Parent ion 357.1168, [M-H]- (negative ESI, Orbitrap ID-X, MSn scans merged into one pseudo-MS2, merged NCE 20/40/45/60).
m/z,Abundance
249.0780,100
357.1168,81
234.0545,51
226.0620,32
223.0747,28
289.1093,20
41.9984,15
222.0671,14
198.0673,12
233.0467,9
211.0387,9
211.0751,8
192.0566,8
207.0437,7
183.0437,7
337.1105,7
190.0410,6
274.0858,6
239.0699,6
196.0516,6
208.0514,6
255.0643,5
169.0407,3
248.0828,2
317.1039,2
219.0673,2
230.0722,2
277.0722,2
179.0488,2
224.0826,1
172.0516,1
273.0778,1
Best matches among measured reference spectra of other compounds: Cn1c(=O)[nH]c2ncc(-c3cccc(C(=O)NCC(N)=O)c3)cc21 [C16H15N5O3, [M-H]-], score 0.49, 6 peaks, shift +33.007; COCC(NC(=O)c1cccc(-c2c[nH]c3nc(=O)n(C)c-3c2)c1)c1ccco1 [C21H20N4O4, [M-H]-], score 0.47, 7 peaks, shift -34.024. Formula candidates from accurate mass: C18H16F2N4O2 (-0.2 ppm), C15H20ClF5N2 (+1.6 ppm), C12H21ClF6N2O (-1.6 ppm), C20H20ClFN2O (-2.1 ppm), C13H19FN6O3S (+4.9 ppm); 48 CHNOPSFCl formulas within 5 ppm. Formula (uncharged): C18H16F2N4O2. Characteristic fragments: 41.9984 = cyanate. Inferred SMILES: c1nc2[nH]c(=O)n(C)c2cc1-c1cccc(C(=O)NC2(C(F)F)CC2)c1. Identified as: N-[1-(difluoromethyl)cyclopropyl]-3-{1-methyl-2-oxo-1H,2H,3H-imidazo[4,5-b]pyridin-6-yl}benzamide.
